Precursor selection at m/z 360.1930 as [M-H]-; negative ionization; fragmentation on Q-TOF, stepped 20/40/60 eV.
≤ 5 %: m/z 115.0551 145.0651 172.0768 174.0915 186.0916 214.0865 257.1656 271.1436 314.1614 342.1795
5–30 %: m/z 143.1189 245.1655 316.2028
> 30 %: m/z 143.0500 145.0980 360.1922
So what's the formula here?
C19H27N3O4
Give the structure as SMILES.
C1CN(C(C)=O)C(CC(=O)N(CCN(C)C)CC(=O)O)c2ccccc21
Name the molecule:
2-[2-(2-acetyl-1,2,3,4-tetrahydroisoquinolin-1-yl)-N-[2-(dimethylamino)ethyl]acetamido]acetic acid
